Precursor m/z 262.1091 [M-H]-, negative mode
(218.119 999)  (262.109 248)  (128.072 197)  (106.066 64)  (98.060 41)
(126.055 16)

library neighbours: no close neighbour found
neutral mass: 263.1158
formula: C14H17NO4
fragments: 218.119 C13H16NO2-, 128.072 C6H10NO2-, 106.066 C7H8N-
smiles: Cc1ccc(C(=O)O)cc1NC(=O)CC1CCOC1
instrument: Bruker timsTOF Pro 2
collision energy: 20/40/60 eV combined
ccs: 168.5
